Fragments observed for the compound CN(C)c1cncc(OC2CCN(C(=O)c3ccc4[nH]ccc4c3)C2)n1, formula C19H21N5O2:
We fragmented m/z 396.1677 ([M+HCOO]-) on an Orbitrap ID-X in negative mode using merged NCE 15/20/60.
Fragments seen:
44.9976	18
61.9877	10
95.0244	2	C4H3N2O-
115.0421	4	C8H5N-
116.0499	2	C8H6N-
123.0431	3	C5H5N3O-
138.0664	62	C6H8N3O-
211.0867	45	C13H11N2O-
350.1621	100
